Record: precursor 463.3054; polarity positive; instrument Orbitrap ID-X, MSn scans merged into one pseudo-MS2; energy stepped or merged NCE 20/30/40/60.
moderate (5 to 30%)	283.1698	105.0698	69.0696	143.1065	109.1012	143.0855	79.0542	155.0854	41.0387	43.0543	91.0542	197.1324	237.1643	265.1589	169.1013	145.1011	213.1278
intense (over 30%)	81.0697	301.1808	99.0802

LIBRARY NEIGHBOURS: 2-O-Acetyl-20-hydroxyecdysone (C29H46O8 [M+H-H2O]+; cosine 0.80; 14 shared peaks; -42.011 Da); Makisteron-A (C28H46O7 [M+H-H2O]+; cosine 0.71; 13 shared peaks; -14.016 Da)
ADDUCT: [M+H-H2O]+
FORMULA: C27H44O7
FRAGMENTS: 301.1808 C19H25O3+; 283.1698 C19H23O2+; 143.1065 C8H15O2+; 109.1012 C8H13+; 105.0698 C8H9+; 99.0802 C6H11O+; 81.0697 C6H9+; 69.0696 C5H9+
RDBE: 6
NP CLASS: Terpenoids > Steroids > Ecdysteroids
NAME: 20-HYDROXYECDYSONE
SMILES: CC(C)(O)CCC(O)C(C)(O)C1CCC2(O)C3=CC(=O)C4CC(O)C(O)CC4(C)C3CCC12C
REPORTED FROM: Rhaponticum carthamoides, Ajuga reptans, among others
